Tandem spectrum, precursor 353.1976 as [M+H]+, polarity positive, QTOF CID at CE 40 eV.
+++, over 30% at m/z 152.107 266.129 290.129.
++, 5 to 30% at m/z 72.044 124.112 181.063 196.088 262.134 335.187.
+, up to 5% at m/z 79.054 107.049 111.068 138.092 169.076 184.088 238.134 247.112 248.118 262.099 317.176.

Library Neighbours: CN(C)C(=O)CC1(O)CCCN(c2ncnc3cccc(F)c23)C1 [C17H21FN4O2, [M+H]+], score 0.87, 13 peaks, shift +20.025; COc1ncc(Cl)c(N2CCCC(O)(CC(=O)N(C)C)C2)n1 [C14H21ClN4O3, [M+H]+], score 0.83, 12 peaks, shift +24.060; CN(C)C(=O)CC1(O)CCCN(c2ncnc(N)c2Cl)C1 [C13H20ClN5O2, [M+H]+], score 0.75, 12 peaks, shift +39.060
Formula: C20H24N4O2
Fragments: 290.129 C18H16N3O+, 266.129 C16H16N3O+, 196.088 C12H10N3+, 152.107 C9H14NO+, 72.044 C3H6NO+
Groups: amide, alcohol, nitrile, benzene ring, pyridine, piperidine
Smiles: Cc1ccc2ncc(C#N)c(N3CCCC(O)(CC(=O)N(C)C)C3)c2c1
